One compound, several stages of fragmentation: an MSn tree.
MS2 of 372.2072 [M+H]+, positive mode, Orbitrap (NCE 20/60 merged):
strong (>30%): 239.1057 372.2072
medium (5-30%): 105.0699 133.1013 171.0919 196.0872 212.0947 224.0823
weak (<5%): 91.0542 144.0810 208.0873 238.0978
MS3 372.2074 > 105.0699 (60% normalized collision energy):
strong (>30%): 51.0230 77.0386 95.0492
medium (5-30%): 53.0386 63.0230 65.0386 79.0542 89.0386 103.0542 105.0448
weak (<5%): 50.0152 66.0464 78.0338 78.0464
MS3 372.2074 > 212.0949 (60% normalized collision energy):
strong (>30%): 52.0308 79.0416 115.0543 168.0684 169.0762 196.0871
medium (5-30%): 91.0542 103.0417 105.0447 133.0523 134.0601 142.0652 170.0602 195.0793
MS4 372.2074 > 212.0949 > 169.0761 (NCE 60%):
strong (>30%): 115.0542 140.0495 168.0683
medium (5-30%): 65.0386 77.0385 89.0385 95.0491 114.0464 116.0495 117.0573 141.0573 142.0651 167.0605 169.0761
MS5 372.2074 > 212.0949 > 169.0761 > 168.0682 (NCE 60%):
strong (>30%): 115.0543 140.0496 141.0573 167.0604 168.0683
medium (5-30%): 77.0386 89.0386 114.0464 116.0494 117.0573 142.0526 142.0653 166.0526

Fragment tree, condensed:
C24H26N3O+ -(C16H17N3O)-> C8H9+
Question: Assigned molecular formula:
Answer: C24H25N3O
Question: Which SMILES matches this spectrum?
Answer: COc1ccc(-n2cnc3cc(NCc4ccc(C(C)C)cc4)ccc32)cc1
